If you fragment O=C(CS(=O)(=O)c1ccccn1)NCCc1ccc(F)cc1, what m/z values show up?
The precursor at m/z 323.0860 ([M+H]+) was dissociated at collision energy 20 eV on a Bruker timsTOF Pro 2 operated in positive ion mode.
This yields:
323.087|9 = C15H16FN2O3S+
186.004|6
184.007|100 = C7H6NO3S+
140.088|22 = C8H11FN+
123.061|12 = C8H8F+
